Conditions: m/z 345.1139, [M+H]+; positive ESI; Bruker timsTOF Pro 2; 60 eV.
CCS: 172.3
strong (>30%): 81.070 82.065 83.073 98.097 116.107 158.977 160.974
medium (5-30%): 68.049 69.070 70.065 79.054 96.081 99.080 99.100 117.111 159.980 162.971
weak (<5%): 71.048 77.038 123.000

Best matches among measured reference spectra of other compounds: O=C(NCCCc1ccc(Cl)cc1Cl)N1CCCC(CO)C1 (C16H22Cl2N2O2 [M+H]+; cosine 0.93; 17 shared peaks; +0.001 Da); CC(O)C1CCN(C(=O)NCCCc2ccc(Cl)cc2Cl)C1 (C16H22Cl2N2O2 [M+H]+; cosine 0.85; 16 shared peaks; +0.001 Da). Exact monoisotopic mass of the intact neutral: 344.1058. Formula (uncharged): C16H22Cl2N2O2. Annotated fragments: 158.977 C7H5Cl2+, 116.107 C6H14NO+, 98.097 C6H12N+, 83.073 C5H9N+, 82.065 C5H8N+. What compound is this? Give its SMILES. CC1CCN(C(=O)NCCCc2ccc(Cl)cc2Cl)C1CO.
